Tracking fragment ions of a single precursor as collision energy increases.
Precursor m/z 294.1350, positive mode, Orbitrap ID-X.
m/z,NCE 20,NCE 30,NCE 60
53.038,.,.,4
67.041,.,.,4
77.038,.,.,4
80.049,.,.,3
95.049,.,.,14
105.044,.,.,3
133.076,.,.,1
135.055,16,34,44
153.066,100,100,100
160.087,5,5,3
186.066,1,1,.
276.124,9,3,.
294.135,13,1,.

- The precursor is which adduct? [M+H]+
- What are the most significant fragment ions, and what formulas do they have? 135.055 C7H7N2O+
- Elemental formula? C16H15N5O
- Inferred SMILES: O=C(Nc1cccc(-c2ccn[nH]2)c1)c1n[nH]c2c1CCC2
